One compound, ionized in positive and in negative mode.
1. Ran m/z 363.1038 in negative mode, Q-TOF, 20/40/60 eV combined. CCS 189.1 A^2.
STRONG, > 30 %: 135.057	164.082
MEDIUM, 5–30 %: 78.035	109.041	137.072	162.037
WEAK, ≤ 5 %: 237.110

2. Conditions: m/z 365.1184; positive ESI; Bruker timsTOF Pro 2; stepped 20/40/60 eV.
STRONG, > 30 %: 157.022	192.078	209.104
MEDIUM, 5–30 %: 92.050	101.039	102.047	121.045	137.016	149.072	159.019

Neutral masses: 364.1111 from 363.1038 as [M-H]-, 364.1111 from 365.1184 as [M+H]+.
- Formula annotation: C17H18ClFN4O2
- Which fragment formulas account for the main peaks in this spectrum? from the [M-H]- precursor, 164.082 C8H10N3O-, 162.037 C9H5FNO-, 137.072 C7H9N2O-, 135.057 C7H7N2O-, 109.041 C5H5N2O-
- Proposed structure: CC(NC(=O)N1CCc2c(ncn(C)c2=O)C1)c1ccc(F)cc1Cl
